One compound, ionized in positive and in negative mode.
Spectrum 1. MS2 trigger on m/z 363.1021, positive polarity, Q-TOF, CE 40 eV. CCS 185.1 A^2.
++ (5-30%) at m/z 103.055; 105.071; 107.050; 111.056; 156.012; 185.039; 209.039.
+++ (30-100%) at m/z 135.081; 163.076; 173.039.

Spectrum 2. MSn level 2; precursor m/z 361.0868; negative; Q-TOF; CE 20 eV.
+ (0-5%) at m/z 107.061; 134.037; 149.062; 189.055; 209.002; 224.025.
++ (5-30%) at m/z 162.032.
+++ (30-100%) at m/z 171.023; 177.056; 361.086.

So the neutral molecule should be 362.0948 from 363.1021 as [M+H]+; 362.0941 from 361.0868 as [M-H]-.
Which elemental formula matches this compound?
C17H18N2O5S
Annotate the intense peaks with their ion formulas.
from the [M+H]+ precursor, 163.076 C10H11O2+, 135.081 C9H11O+, 107.050 C7H7O+, 105.071 C8H9+, 103.055 C8H7+
Proposed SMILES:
COc1ccc2c(c1)CC(C(=O)Nc1cc(S(C)(=O)=O)ccn1)CO2
Identified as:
N-(4-methanesulfonylpyridin-2-yl)-6-methoxy-3,4-dihydro-2H-1-benzopyran-3-carboxamide
